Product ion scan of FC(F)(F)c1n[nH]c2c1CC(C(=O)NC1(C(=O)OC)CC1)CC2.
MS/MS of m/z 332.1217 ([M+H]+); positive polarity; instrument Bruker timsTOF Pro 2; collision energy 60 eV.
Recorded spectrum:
Large (above 30% of base peak) at m/z 169.058.
Medium (5-30%) at m/z 91.055 101.039 119.061 120.068 [C7H8N2+] 143.043 149.032 [C5H4F3N2+] 189.064 [C8H8F3N2+].
Ion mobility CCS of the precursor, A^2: 165.5
